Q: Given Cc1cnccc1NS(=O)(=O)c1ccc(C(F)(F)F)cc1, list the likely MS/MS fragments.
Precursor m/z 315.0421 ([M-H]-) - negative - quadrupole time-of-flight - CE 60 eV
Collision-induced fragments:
# mz	int	label
230.0657	27
211.0672	87
191.0617	136
167.0613	20
161.0220	106
145.0274	1000	C7H4F3-
121.0099	125
107.0620	401	C6H7N2-
106.0542	158	C6H6N2-
91.0308	25
73.0088	44	C6H-
